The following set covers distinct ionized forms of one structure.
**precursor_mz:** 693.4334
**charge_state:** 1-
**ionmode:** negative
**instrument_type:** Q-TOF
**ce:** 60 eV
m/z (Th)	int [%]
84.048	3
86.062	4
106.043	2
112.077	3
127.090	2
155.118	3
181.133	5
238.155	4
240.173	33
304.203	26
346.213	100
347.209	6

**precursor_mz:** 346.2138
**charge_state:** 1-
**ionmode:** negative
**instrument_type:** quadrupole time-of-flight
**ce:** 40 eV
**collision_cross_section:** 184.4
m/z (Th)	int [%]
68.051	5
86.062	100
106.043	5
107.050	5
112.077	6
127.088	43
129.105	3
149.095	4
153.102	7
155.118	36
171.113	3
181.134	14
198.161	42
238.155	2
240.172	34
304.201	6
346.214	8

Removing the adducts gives 347.2203 from 693.4334 as [2M-H]-, 347.2211 from 346.2138 as [M-H]-.
FORMULA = C19H29N3O3
FRAGMENTS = from the [2M-H]- precursor, 346.213 C19H28N3O3-, 304.203 C17H26N3O2-, 240.173 C12H22N3O2-, 181.133 C10H17N2O-, 86.062 C4H8NO-
SMILES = CC(=O)N1CCN(CCNC(=O)C(C)(C)Cc2ccc(O)cc2)CC1
NAME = N-[2-(4-acetylpiperazin-1-yl)ethyl]-3-(4-hydroxyphenyl)-2,2-dimethylpropanamide
